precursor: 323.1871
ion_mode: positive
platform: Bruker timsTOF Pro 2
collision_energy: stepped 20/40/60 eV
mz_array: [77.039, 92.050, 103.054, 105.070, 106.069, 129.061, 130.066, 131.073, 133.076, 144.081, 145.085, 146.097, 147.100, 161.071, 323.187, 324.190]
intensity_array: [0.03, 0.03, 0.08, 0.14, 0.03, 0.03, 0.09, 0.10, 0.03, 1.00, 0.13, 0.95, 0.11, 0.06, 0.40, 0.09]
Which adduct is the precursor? [M+H]+. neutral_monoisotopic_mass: 322.1794. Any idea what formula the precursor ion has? C19H23N4O+. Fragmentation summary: 146.097 C10H12N+; 144.081 C10H10N+; 131.073 C9H9N+; 130.066 C9H8N+; 105.070 C8H9+. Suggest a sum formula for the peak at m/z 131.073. C9H9N+. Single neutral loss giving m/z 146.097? C9H11N3O. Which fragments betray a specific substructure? 77.039 = phenyl. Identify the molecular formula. C19H22N4O. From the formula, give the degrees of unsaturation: 11. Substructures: amide; tertiary amine; benzene ring; pyrimidine. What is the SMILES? Cc1ncc(C(=O)NC2CN(C)Cc3ccccc32)c(C2CC2)n1.
